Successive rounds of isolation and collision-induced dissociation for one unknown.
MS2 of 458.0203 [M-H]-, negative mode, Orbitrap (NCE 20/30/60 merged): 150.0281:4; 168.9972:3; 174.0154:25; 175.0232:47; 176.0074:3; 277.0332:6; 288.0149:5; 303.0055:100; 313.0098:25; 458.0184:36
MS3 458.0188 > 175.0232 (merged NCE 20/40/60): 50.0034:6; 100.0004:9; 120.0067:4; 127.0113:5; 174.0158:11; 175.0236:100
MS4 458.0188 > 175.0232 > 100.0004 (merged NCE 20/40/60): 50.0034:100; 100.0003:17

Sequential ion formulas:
C18H10Cl2F4N5O- -(C13H8Cl2FNO)-> C5H2F3N4- -(CH2FN3)-> C4F2N-
FORMULA	C18H11Cl2F4N5O
NAME	Parimifasor
SMILES	FC(F)(F)c1cc(N=C(NC(=O)c2cccc(Cl)c2)Nc2cc(F)cc(Cl)c2)n[nH]1
